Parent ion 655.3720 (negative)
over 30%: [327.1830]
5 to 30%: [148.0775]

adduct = [2M-H]-
formula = C18H24N4O2
fragments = 327.1830 C18H23N4O2-, 148.0775 C9H10NO-
smiles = Cc1nn(C)c(C)c1CCNC(=O)N1CCc2ccc(O)cc2C1
instrument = Bruker timsTOF Pro 2
collision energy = 20/40/60 eV combined
ccs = 246.4
